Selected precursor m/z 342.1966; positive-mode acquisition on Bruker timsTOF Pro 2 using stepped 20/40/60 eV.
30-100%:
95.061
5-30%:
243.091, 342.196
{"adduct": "[M+H]+", "formula": "C15H27N5O2S", "smiles": "CN(C1CCCC1)S(=O)(=O)N1CCN(Cc2ccnn2C)CC1"}
